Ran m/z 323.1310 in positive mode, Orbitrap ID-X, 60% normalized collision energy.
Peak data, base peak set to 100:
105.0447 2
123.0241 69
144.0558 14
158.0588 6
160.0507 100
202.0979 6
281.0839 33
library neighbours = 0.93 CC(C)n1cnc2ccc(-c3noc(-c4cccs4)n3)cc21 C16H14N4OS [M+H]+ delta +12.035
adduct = [M+H]+
neutral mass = 322.1230
formula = C18H15FN4O
rdbe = 13
smiles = CCCn1cnc2ccc(-c3noc(-c4ccccc4F)n3)cc21
name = 6-[5-(2-FLUOROPHENYL)-1,2,4-OXADIAZOL-3-YL]-1-PROPYL-1H-1,3-BENZODIAZOLE
